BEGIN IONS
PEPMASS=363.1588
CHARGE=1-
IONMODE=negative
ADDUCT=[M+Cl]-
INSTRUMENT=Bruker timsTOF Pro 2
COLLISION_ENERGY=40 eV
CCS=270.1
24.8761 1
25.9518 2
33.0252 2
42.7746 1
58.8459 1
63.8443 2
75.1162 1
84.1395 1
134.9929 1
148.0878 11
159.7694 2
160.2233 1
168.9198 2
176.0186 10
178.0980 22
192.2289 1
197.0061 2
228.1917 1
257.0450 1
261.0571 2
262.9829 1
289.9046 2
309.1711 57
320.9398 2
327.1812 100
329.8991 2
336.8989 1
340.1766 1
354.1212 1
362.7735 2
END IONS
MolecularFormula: C18H24N4O2
Structure, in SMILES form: CCc1ccc(C(=O)NCC2CC(c3nnc(C)[nH]3)CC2O)cc1
